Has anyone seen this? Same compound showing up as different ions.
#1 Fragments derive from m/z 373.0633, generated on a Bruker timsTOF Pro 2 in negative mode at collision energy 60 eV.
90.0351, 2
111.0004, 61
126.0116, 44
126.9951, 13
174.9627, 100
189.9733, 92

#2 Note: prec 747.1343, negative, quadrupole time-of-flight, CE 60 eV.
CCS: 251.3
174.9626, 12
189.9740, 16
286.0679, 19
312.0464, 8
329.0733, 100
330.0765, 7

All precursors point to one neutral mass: 374.0706 from 373.0633 as [M-H]-; 374.0708 from 747.1343 as [2M-H]-.
1. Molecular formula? C15H19ClN2O5S
2. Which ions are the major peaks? from the [2M-H]- precursor, 329.0733 C14H18ClN2O3S-, 312.0464 C14H15ClNO3S-, 174.9626 C6H4ClO2S-
3. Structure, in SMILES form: NC(=O)CC1CCCN(S(=O)(=O)c2ccc(C(=O)O)c(Cl)c2)CC1
